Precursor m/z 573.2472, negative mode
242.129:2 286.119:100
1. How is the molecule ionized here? [2M-H]-
2. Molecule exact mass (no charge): 287.1270
3. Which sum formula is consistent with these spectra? C15H17N3O3
4. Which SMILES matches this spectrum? CC1CN(C(=O)Cn2ncc3ccccc32)CC1C(=O)O
5. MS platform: Bruker timsTOF Pro 2
6. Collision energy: 20 eV
7. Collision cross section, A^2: 231.9
